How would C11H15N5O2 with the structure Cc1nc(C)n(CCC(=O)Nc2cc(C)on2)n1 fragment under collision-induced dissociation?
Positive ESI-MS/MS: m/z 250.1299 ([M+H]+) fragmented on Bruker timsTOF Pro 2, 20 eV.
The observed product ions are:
98.072 (0.53) (C4H8N3+)
99.056 (0.15) (C4H7N2O+)
108.045 (0.04)
111.056 (0.08) (C5H7N2O+)
125.035 (0.03) (C5H5N2O2+)
135.056 (0.04) (C7H7N2O+)
152.082 (0.33) (C7H10N3O+)
153.066 (1.00) (C7H9N2O2+)
250.130 (0.29) (C11H16N5O2+)
CCS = 156.8
